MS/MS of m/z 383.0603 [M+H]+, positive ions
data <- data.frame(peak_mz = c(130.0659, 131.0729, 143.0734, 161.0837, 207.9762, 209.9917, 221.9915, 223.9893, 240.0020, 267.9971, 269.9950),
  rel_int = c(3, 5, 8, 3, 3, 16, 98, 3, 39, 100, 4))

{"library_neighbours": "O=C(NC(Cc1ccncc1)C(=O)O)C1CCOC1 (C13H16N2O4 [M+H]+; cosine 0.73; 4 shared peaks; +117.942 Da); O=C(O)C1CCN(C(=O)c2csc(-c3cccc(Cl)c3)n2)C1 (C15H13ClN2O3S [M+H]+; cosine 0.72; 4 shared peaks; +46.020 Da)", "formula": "C16H19BrN2O4", "fragments": "267.9971 C11H11BrNO2+; 240.0020 C10H11BrNO+; 221.9915 C10H9BrN+; 209.9917 C9H9BrN+; 143.0734 C10H9N+; 131.0729 C9H9N+", "rdbe": "8", "groups": "carboxylic acid; amide; aniline nitrogen; benzene ring; morpholine; aryl bromide", "smiles": "O=C(O)C1CCN(CC(=O)N2CCOCC2)c2ccc(Br)cc21", "name": "6-bromo-1-[2-(morpholin-4-yl)-2-oxoethyl]-1,2,3,4-tetrahydroquinoline-4-carboxylic acid", "instrument": "Bruker timsTOF Pro 2", "collision_energy": "40 eV", "ccs": "182.6"}
